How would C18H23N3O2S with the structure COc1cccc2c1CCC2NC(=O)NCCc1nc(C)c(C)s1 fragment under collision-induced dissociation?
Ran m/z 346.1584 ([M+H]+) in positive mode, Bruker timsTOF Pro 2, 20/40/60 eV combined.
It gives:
87.0265=12.2
91.0544=28.2
107.0494=6.3
115.0544=10.4
117.0699=8.8
127.0455=9.2
128.0530=39.2
132.0570=8.1
140.0532=54.9
147.0808=94.8
157.0798=51.3
183.0592=100.0
200.0857=30.6
346.1588=8.4
Ion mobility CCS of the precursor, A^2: 186.4
